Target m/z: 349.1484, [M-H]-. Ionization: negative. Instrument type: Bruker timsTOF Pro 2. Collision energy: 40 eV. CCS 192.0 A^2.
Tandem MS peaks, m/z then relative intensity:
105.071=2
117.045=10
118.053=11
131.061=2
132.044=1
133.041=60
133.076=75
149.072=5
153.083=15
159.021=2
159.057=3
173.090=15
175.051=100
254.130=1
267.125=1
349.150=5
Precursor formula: C17H19F2N4O2-
Give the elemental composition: C17H20F2N4O2
Identity: 4-(difluoromethyl)-N-(3-acetamidophenyl)-1-(2-methylpropyl)-1H-pyrazole-3-carboxamide
Can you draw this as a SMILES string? CC(=O)Nc1cccc(NC(=O)c2nn(CC(C)C)cc2C(F)F)c1
